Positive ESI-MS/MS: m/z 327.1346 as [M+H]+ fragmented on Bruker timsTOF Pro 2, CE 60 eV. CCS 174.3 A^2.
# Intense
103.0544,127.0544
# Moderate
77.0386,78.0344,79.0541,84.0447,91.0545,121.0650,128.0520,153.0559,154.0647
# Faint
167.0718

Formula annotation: C18H18N2O4
Inferred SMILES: CC1CN(C(=O)c2ccc(C(=O)O)nc2)C(c2ccccc2)CO1
